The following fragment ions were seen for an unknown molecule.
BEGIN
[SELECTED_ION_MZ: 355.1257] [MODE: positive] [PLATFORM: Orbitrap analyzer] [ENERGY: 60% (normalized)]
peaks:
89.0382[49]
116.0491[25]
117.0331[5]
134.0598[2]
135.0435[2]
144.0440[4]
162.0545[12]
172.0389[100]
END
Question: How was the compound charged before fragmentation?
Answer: [M+H]+
Question: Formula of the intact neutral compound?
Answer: C17H17F3N2O3
Question: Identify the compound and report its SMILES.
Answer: O=C(c1ccc(-c2cnco2)cc1)N1CCCC(O)(C(F)(F)F)CC1
